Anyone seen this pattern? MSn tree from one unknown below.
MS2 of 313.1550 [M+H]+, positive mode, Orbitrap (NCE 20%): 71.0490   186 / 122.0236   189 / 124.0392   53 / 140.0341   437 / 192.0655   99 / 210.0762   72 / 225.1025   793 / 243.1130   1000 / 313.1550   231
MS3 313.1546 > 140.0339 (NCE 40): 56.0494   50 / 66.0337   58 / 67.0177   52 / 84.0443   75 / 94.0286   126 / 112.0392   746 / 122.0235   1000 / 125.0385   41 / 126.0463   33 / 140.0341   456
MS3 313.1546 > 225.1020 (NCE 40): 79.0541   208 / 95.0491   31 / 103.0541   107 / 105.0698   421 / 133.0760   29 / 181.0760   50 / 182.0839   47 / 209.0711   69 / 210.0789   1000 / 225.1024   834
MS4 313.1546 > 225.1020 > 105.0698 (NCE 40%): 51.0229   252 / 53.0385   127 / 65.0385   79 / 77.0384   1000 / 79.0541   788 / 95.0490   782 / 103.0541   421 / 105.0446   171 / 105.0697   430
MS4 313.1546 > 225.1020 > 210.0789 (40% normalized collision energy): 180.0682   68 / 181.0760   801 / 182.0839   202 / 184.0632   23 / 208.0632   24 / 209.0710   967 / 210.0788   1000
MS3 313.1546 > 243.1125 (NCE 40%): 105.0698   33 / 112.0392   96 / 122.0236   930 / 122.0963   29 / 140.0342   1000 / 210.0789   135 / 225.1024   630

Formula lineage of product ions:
C18H21N2O3+ -(C4H8O2)-> C14H13N2O+ -(C6H4N2O)-> C8H9+
C18H21N2O3+ -(C4H8O2)-> C14H13N2O+ -(CH3)-> C13H10N2O+
C18H21N2O3+ -(C4H6O)-> C14H15N2O2+
Formula: C18H20N2O3
Smiles: Cc1ccc(NC(=O)c2cccnc2OC2CCOC2)cc1C
